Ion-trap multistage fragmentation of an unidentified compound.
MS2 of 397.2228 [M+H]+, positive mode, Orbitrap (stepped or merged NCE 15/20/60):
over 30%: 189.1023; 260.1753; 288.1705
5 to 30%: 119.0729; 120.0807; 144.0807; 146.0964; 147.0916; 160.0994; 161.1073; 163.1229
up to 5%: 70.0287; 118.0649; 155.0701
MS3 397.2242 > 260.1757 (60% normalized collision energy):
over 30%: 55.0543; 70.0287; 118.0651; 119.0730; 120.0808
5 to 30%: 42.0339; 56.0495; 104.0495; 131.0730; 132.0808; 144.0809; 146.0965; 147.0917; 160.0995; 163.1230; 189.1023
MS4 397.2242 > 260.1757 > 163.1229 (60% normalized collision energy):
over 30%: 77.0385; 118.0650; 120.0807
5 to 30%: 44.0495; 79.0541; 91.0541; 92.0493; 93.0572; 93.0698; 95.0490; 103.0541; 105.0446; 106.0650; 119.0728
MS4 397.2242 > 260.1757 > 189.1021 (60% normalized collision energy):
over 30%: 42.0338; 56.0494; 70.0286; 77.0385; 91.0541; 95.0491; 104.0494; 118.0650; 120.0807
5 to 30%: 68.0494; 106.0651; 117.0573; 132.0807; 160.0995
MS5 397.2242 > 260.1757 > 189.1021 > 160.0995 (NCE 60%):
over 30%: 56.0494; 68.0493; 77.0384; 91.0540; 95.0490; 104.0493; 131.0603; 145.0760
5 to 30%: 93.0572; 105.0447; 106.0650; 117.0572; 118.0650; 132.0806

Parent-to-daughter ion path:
C22H29N4O3+ -(C7H7NO2)-> C15H22N3O+ -(C5H7NO)-> C10H15N2+
C22H29N4O3+ -(C7H7NO2)-> C15H22N3O+ -(C4H9N)-> C11H13N2O+ -(CHO)-> C10H12N2+
FORMULA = C22H28N4O3
SMILES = CC(C)C(NC(=O)N1CCN(c2ccccc2)CC1)C(=O)Nc1ccc(O)cc1
